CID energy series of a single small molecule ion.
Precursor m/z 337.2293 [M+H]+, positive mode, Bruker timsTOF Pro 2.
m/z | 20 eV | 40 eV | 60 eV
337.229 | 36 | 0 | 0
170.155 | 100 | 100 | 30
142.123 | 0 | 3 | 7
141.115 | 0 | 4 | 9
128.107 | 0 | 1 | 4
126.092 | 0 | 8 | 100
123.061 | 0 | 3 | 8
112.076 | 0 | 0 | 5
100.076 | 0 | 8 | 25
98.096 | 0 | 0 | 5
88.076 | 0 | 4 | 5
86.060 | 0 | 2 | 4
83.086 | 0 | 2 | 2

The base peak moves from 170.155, C10H20NO+, at the lowest energy to 126.092, C7H12NO+, at the highest.
{"fragments": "170.155 C10H20NO+, 126.092 C7H12NO+, 100.076 C5H10NO+", "formula": "C19H29FN2O2", "smiles": "c1(C)cc(CNC(=O)C(C(CC)CC)N2CCOCC2)ccc1F", "name": "3-ethyl-N-[(4-fluoro-3-methylphenyl)methyl]-2-(morpholin-4-yl)pentanamide"}
